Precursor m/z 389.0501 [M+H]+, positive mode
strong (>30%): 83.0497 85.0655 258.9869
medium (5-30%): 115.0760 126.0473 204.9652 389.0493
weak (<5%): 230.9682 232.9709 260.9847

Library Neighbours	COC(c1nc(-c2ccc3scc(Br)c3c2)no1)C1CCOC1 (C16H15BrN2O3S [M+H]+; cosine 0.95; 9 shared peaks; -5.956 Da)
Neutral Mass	388.0423
Formula	C18H17BrN2O3
Fragments	258.9869 C12H8BrN2+, 85.0655 C5H9O+, 83.0497 C5H7O+
Smiles	COC(c1nc(-c2cc(Br)c3ccccc3c2)no1)C1CCOC1
Name	3-(4-bromonaphthalen-2-yl)-5-[methoxy(oxolan-3-yl)methyl]-1,2,4-oxadiazole
Instrument	Bruker timsTOF Pro 2
Collision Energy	stepped 20/40/60 eV
Ccs	181.2
